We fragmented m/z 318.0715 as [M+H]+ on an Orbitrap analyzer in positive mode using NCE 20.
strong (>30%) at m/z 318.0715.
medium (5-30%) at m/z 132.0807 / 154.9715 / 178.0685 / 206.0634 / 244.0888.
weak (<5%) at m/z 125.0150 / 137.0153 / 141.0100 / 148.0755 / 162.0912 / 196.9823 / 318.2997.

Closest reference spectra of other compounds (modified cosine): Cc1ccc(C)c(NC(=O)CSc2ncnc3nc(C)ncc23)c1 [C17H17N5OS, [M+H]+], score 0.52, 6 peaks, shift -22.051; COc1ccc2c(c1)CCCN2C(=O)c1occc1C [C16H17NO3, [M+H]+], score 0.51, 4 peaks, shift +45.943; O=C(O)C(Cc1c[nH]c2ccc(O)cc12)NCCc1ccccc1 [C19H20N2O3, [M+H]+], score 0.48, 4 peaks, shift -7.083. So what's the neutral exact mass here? 317.0641. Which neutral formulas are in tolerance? C17H16ClNOS (+0.3 ppm), C12H13F2N3O3S (-1.1 ppm), C7H14ClF2N7OS (+1.6 ppm), C14H14ClF2NO3 (+3.8 ppm), C12H11ClF3N5 (-4.1 ppm); 29 CHNOPSFCl formulas within 5 ppm. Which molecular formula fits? C17H16ClNOS. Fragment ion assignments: 244.0888 C15H15ClN+, 178.0685 C10H12NS+, 154.9715 C7H4ClS+. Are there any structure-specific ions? 125.0150 = chlorobenzyl. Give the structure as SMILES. Cc1cc(C)cc(N2C(=O)CSC2c2ccccc2Cl)c1.
